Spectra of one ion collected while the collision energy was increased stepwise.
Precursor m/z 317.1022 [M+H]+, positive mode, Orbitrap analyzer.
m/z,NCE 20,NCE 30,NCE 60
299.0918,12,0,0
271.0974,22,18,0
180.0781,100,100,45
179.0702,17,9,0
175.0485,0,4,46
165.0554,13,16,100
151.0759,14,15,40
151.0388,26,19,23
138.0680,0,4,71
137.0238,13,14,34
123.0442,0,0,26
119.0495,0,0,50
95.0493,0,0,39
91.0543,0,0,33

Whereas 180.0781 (C10H12O3+) is the most intense fragment under gentle conditions, 165.0554 (C9H9O3+) prevails under harsh ones.
formula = C17H16O6
smiles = COc1ccc(C(=O)COc2ccc3c(c2)OCO3)cc1OC
name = 2-(1,3-benzodioxol-5-yloxy)-1-(3,4-dimethoxyphenyl)ethanone
